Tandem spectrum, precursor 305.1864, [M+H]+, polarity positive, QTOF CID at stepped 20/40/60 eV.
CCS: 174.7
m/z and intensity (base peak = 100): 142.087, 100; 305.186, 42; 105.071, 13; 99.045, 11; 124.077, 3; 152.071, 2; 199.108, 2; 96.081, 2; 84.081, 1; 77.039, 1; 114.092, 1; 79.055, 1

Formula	C17H24N2O3
Smiles	Cc1ccccc1CN(C)C(=O)CN1CCCC(C(=O)O)C1
